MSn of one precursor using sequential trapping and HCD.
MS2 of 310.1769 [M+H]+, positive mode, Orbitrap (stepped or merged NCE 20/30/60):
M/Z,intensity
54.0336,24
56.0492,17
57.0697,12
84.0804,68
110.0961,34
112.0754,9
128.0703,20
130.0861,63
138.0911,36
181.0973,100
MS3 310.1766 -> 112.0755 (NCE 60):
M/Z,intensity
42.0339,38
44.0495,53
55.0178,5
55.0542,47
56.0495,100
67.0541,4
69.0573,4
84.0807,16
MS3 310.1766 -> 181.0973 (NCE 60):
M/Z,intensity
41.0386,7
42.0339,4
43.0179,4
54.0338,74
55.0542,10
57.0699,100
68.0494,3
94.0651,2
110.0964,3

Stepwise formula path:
C15H24N3O4+ -(C9H14N2O3)-> C6H10NO+
C15H24N3O4+ -(C6H11NO2)-> C9H13N2O2+
- Suggest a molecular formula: C15H23N3O4
- Deduced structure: CC(C)(C)c1coc(CNC(=O)N2CCCC(C(=O)O)C2)n1
